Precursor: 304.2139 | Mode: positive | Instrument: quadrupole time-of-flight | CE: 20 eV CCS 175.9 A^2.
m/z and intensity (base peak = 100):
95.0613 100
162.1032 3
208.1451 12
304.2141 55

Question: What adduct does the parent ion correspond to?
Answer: [M+H]+
Question: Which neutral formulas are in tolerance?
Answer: C13H26FN5O2 (-1.4 ppm), C16H25N5O (+2.4 ppm), C14H30N3O2P (-3.1 ppm), C15H30ClN3O (-3.7 ppm), C13H29N5OS (-8.8 ppm); 8 CHNOPSFCl formulas within 10 ppm
Question: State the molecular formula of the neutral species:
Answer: C16H25N5O
Question: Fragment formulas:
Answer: 208.1451 C11H18N3O+; 162.1032 C9H12N3+; 95.0613 C5H7N2+
Question: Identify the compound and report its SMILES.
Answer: CCOCC1CN(Cc2cnn(C)c2)CC1c1cnn(C)c1
Question: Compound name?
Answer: 4-[(3R,4S)-4-(ethoxymethyl)-1-[(1-methyl-1H-pyrazol-4-yl)methyl]pyrrolidin-3-yl]-1-methyl-1H-pyrazole
